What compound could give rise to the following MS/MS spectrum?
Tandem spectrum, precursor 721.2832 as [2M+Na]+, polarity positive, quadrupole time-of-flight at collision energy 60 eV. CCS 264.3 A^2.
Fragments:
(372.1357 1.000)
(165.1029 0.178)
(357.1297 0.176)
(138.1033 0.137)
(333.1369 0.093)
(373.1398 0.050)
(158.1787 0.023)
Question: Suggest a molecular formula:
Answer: C17H23N3O3S
Question: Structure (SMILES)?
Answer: Cc1ccccc1S(=O)(=O)NCC1CCCOC1c1cnn(C)c1
